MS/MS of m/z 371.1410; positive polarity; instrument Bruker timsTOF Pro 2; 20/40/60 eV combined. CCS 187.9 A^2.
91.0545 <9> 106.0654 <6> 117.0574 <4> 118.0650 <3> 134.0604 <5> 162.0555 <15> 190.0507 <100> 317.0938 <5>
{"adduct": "[M+H]+", "neutral_mass": "370.1329", "candidate_formulas": "C21H15FN6 (-1.3 ppm), C20H19FN2O4 (+2.3 ppm), C14H28Cl2N4OS (-6.4 ppm), C10H23FN8O2S2 (-8.7 ppm); 103 CHNOPSFCl formulas within 10 ppm", "formula": "C20H19FN2O4", "precursor_ion": "C20H20FN2O4+", "smiles": "O=C(Nc1cc(F)ccc1OCC1CC1)c1cccc(N2CCOC2=O)c1", "name": "N-[2-(cyclopropylmethoxy)-5-fluorophenyl]-3-(2-oxo-1,3-oxazolidin-3-yl)benzamide"}
